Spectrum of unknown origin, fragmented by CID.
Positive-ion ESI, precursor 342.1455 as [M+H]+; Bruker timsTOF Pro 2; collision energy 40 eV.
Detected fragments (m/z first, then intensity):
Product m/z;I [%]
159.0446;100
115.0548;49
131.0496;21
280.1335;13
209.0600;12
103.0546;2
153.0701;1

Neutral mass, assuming [M+H]+: 342.1455 - 1.0073 = 341.1382 Da.
Within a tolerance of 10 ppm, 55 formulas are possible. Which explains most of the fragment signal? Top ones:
C11H19N9O2S -0.1 ppm, 100%
C18H19N3O4 +2.0 ppm, 100%
C12H20N7O3P +5.0 ppm, 100%
C16H16FN7O -5.3 ppm, 100%
Equal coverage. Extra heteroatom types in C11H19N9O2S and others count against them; C18H19N3O4 stands (+2.0 ppm, RDBE 11).
My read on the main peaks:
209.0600 C14H9O2+, loss of C4H11N3O2
159.0446 C10H7O2+, loss of C8H13N3O2
131.0496 C9H7O+, loss of C9H13N3O3
115.0548 C9H7+, loss of C9H13N3O4
It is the C18H19N3O4 compound drawn as COC1CC(c2nc(C)no2)N(C(=O)C2=Cc3ccccc3OC2)C1.
